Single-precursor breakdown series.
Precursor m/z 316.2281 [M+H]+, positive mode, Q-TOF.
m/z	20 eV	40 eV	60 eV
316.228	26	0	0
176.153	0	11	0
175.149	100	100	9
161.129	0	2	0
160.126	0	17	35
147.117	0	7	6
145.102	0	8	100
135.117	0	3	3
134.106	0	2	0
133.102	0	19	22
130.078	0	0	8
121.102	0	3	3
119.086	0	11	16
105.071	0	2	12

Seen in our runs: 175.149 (C13H19+) tops the low-energy scan, 145.102 (C11H13+) tops the high-energy scan.
{"fragments": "175.149 C13H19+, 160.126 C12H16+, 145.102 C11H13+, 119.086 C9H11+, 105.071 C8H9+", "formula": "C20H29NO2", "smiles": "Cc1cc(C(C)(C)C)cc(C)c1CN1C2CCC1C(C(=O)O)C2"}
